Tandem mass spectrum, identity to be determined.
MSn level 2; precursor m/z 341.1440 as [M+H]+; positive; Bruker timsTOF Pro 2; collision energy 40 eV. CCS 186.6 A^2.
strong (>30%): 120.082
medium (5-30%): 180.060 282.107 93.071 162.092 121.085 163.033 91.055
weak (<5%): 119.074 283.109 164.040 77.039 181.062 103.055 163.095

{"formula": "C18H20N4OS", "smiles": "CCc1nc(NCc2ccc(CNC(C)=O)cc2)c2ccsc2n1", "name": "N-({4-[({2-ethylthieno[2,3-d]pyrimidin-4-yl}amino)methyl]phenyl}methyl)acetamide"}
